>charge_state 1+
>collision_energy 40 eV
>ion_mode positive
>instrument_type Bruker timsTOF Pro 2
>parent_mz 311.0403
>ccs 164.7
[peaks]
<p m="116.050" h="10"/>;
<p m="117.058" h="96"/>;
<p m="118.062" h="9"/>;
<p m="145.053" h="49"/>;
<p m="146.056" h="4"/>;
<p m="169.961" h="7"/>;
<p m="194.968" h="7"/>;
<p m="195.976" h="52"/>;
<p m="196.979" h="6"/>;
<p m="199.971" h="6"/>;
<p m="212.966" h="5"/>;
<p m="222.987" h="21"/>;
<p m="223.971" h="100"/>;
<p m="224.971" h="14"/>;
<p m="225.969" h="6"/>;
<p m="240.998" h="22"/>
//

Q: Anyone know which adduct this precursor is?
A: [M+H]+
Q: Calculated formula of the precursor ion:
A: C13H16BrN2O2+
Q: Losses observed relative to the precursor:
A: C4H8O2 (C4H8O2) to 222.987
Q: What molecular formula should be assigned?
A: C13H15BrN2O2
Q: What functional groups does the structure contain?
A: amide; alcohol; pyridine; aryl bromide
Q: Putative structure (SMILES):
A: Brc1cnc(C2CC2)c(C(=O)NC(C=C)CO)c1
